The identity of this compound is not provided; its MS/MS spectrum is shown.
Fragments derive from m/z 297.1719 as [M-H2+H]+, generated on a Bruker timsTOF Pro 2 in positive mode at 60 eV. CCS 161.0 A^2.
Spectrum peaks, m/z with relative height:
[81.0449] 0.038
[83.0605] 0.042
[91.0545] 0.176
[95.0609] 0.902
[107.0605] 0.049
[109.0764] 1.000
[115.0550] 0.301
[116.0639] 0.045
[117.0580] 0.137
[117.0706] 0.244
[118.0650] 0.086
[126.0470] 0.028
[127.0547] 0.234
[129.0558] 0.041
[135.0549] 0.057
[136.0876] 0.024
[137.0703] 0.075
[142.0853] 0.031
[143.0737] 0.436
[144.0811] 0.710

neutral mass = 298.1794
precursor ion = C17H21N4O+
fragments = 144.0811 C10H10N+, 143.0737 C10H9N+, 115.0550 C9H7+, 109.0764 C6H9N2+, 95.0609 C5H7N2+
formula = C17H22N4O
rdbe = 9
groups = amide, aniline nitrogen, benzene ring, piperidine, pyrazole
smiles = Cc1cccc(NC2CCN(C(=O)Cn3cccn3)CC2)c1
